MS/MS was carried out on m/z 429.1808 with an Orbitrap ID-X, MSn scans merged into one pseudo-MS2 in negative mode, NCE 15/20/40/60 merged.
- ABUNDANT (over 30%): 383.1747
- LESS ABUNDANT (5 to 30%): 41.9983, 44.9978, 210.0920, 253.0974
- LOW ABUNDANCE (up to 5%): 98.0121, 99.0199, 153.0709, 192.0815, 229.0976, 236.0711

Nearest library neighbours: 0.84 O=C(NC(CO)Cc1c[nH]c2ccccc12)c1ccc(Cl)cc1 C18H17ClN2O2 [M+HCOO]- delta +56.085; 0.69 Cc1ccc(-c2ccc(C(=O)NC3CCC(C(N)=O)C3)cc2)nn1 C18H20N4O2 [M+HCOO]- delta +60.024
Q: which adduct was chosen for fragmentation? [M+HCOO]-
So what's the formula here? C25H24N2O2
Annotate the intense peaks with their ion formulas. 383.1747 C25H23N2O2-, 253.0974 C15H13N2O2-, 236.0711 C15H10NO2-, 229.0976 C13H13N2O2-, 210.0920 C14H12NO-, 99.0199 C3H3N2O2-, 41.9983 CNO-
Index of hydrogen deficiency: 15
Functional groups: amide; benzene ring
Best-matching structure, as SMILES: O=C(CNC(=O)c1ccc(-c2ccccc2)cc1)NC1CCCc2ccccc21
